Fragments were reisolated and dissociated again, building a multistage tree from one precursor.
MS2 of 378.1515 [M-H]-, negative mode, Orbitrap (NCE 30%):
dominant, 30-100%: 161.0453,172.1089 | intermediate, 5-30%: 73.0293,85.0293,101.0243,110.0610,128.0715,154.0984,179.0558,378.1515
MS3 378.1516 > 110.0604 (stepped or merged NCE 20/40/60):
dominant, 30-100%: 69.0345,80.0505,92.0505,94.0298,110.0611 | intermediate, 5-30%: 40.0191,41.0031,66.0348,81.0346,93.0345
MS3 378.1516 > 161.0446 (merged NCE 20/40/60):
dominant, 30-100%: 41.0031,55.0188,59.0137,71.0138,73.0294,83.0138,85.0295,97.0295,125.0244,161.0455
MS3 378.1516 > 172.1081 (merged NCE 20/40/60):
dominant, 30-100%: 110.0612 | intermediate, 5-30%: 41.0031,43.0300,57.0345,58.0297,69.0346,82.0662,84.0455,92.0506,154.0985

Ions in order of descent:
C14H24N3O9- -(C8H16N2O8)-> C6H8NO-
C14H24N3O9- -(C8H15N3O4)-> C6H9O5-
C14H24N3O9- -(C7H10O7)-> C7H14N3O2-
{"formula": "C14H25N3O9", "smiles": "CC1OC(OC2C(O)C(O)C(O)C(O)C2O)C(N)CC1N=C(N)C(=O)O", "name": "Kasuminl", "main_genus": "Streptomyces"}
